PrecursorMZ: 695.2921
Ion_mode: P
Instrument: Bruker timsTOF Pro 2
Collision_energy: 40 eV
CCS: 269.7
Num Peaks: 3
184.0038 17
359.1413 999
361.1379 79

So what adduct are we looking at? [2M+Na]+
Uncharged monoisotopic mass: 336.1508
Formula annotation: C17H24N2O3S
Putative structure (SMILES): Cc1ccccc1C1CCN(C(=O)NC2CCS(=O)(=O)C2)CC1
